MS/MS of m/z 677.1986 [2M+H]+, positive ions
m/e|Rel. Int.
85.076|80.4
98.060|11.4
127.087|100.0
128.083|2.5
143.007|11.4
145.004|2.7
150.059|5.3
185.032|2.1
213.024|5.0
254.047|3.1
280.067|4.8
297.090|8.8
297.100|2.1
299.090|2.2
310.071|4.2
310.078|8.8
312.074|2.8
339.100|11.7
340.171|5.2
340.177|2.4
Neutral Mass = 338.0946
Formula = C15H16ClFN4O2
Rdbe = 9
Smiles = CC(=O)N1CCC(N)(c2nc(Cc3cccc(Cl)c3F)no2)C1
Instrument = Bruker timsTOF Pro 2
Collision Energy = 60 eV
Ccs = 243.3
